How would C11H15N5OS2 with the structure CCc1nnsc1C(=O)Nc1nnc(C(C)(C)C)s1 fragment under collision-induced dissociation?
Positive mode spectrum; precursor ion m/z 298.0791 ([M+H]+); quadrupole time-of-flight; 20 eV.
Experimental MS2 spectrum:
MZ: 115.033, 158.075, 184.055, 186.051, 242.079, 270.074, 298.080
Relative intensity: 38, 6, 100, 6, 3, 17, 58
annotation: C4H7N2S+, C6H12N3S+, C7H10N3OS+, -, -, -, C11H16N5OS2+
CCS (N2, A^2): 170.7
